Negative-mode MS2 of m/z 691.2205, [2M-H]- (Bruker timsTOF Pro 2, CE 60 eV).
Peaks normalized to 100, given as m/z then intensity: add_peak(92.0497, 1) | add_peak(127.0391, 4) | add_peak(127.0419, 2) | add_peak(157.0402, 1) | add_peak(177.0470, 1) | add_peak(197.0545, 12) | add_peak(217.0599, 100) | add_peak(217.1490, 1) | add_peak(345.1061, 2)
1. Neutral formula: C15H17F3N2O4
2. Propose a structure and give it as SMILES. CC(C)(CC(=O)Nc1ccc(C(=O)NCC(F)(F)F)cc1)C(=O)O
